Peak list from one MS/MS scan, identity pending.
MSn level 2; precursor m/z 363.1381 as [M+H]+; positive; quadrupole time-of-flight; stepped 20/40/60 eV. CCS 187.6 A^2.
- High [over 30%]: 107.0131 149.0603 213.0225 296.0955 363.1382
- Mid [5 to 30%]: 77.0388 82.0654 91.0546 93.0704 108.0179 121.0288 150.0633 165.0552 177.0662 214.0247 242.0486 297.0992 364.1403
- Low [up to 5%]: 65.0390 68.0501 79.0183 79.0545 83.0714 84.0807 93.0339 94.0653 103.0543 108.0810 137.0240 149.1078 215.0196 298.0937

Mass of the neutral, [M+H]+ basis: 363.1381 - 1.0073 = 362.1308 Da
Within 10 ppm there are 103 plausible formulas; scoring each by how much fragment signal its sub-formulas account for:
C11H22N8O2S2 +0.3 ppm, 85%
C15H23FN2O5S -1.0 ppm, 85%
C16H16F2N6O2 +1.5 ppm, 83%
C18H22N2O4S +2.2 ppm, 85%
C18H22N2O4S or C11H22N8O2S2? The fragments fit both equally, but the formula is C18H22N2O4S (+2.2 ppm, RDBE 9).
What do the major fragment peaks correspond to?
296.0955 C14H18NO4S+, loss of C4H5N
242.0486 C10H12NO4S+, loss of C8H11N
213.0225 C9H9O4S+, loss of C9H14N2
149.0603 C9H9O2+, loss of C9H14N2O2S
107.0131 C6H3O2+, loss of C12H20N2O2S
82.0654 C5H8N+, loss of C13H15NO4S
77.0388 C6H5+, loss of C12H18N2O4S; phenyl
Structure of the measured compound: 1-(3,4-dihydro-2H-1,5-benzodioxepine-7-sulfonyl)-4-(1H-pyrrol-1-yl)piperidine, C18H22N2O4S, O=S(=O)(c1ccc2c(c1)OCCCO2)N1CCC(n2cccc2)CC1.
